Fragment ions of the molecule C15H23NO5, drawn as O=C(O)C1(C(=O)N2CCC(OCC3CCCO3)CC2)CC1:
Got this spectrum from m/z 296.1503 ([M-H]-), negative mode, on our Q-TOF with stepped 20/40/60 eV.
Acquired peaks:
83.050 (4) C5H7O-,
101.060 (9) C5H9O2-,
132.081 (10) C9H10N-,
148.076 (13) C9H10NO-,
150.092 (100) C9H12NO-,
168.103 (4) C9H14NO2-,
250.145 (6) C14H20NO3-,
252.160 (34) C14H22NO3-,
296.149 (26) C15H22NO5-
